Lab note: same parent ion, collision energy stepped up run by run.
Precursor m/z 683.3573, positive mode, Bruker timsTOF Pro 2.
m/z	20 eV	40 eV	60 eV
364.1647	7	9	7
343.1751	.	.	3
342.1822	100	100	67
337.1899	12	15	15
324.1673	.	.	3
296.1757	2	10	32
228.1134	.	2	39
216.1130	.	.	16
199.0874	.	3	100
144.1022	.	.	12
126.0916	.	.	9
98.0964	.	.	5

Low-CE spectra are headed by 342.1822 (C19H24N3O3+); high-CE spectra are headed by 199.0874 (C12H11N2O+).
Q: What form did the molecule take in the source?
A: [2M+H]+
Q: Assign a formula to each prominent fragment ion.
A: 342.1822 C19H24N3O3+; 296.1757 C18H22N3O+; 228.1134 C13H14N3O+; 216.1130 C12H14N3O+; 199.0874 C12H11N2O+; 144.1022 C7H14NO2+
Q: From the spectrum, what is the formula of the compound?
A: C19H23N3O3
Q: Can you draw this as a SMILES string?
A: Cc1ccc(-c2cc(C(=O)N3CCC(C)(C(=O)O)CC3)n[nH]2)c(C)c1
